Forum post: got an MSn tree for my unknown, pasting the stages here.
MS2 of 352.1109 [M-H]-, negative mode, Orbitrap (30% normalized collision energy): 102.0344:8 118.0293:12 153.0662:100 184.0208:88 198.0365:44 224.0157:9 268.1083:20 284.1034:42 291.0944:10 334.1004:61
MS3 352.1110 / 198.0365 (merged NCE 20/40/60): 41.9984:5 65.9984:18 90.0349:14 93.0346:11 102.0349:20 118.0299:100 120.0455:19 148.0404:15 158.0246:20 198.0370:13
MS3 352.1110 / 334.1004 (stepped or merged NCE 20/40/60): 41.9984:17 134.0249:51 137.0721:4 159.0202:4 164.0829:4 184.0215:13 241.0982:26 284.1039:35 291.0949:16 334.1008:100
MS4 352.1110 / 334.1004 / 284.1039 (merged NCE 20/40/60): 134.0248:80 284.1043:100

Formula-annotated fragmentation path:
C16H16F2N3O4-, minus H2O gives C16H14F2N3O3-, minus CF2 gives C15H14N3O3-
State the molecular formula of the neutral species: C16H17F2N3O4. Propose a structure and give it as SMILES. NC(=O)C1(NC(=O)CN2C(=O)C(F)(F)Oc3ccccc32)CCCC1.
